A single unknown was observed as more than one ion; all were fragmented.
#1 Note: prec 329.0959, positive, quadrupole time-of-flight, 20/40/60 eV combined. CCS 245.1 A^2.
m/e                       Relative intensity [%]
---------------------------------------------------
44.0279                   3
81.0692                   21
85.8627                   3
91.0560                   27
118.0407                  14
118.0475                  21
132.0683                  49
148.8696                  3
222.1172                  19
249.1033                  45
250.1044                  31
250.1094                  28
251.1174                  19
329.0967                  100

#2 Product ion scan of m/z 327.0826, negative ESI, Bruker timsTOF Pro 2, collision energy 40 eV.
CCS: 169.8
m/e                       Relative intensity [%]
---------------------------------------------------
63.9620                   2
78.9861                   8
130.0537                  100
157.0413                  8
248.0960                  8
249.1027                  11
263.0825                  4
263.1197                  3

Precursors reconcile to 328.0886 from 329.0959 as [M+H]+; 328.0899 from 327.0826 as [M-H]-.
{"formula": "C17H16N2O3S", "fragments": "from the [M-H]- precursor, 249.1027 C16H13N2O-, 248.0960 C16H12N2O-, 157.0413 C9H5N2O-, 130.0537 C8H6N2-, 78.9861 CH3O2S-", "smiles": "O=C(Nc1ccc2[nH]ccc2c1)c1ccc(CS(C)(=O)=O)cc1", "name": "N-(1H-indol-5-yl)-4-(methanesulfonylmethyl)benzamide"}
